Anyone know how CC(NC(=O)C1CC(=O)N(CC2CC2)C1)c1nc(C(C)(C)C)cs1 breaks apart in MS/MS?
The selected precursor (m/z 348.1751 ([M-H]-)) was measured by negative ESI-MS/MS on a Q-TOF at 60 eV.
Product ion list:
strong (>30%): 124.023 [C6H6NS-] 125.031 [C6H7NS-] 140.054 [C7H10NS-]
Ion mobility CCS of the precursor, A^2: 197.7
